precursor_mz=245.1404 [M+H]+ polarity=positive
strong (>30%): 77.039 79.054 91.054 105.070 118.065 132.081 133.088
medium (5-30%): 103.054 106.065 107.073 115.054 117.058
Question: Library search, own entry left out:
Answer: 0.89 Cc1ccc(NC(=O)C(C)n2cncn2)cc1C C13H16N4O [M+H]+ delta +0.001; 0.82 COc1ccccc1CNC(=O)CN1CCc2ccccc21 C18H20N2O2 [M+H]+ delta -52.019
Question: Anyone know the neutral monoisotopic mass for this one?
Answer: 244.1324
Question: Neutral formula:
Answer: C13H16N4O
Question: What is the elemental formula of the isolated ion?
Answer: C13H17N4O+
Question: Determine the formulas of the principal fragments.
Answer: 133.088 C9H11N+; 132.081 C9H10N+; 118.065 C8H8N+; 117.058 C8H7N+; 105.070 C8H9+; 103.054 C8H7+; 91.054 C7H7+; 77.039 C6H5+
Question: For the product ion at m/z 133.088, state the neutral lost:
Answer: C4H6N3O
Question: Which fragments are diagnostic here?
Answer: 77.039 = phenyl
Question: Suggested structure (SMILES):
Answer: Cc1cc(C)cc(NC(=O)C(C)n2cncn2)c1
Question: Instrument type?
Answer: Bruker timsTOF Pro 2
Question: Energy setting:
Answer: 60 eV
Question: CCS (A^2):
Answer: 165.4
